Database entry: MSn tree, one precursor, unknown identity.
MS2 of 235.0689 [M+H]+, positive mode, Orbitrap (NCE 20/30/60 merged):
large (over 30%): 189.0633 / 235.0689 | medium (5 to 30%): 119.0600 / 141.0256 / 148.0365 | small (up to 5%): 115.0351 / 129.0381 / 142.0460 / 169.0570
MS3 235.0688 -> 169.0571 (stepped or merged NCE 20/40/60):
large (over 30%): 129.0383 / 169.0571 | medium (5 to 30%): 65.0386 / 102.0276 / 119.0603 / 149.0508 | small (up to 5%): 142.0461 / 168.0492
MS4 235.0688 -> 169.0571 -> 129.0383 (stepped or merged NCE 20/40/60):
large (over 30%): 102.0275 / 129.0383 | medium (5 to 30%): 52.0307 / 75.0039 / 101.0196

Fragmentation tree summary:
C9H10F3N2O2+ -(CH3FO2)-> C8H7F2N2+ -(C2H2N)-> C6H5F2N+
FORMULA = C9H9F3N2O2
SMILES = n1c(C(F)(F)F)c2c(n1CC(=O)O)CCC2
